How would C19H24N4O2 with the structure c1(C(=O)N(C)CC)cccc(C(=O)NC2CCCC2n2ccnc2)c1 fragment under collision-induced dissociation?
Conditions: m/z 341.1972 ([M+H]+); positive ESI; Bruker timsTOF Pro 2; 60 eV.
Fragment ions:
133.0290;999
105.0336;392
69.0448;320
147.0684;294
86.0601;282
103.0181;232
75.0230;196
77.0386;186
122.0721;177
190.0873;167
116.0500;149
105.0700;140
188.0935;131
162.0915;115
148.0392;108
119.0733;89
